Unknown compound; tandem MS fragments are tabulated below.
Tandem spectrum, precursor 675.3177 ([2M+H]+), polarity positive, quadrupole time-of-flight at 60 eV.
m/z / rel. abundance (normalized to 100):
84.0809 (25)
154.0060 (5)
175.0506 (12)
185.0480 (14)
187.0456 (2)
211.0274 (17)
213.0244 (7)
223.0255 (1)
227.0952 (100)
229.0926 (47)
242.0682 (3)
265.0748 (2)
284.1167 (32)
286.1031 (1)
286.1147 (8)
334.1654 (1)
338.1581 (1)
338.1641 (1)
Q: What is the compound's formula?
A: C17H24ClN3O2
Q: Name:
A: 4-chloro-3-{2-[(cyclopropylmethyl)amino]acetamido}-N-methyl-N-(propan-2-yl)benzamide
Q: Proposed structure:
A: CC(C)N(C)C(=O)c1ccc(Cl)c(NC(=O)CNCC2CC2)c1
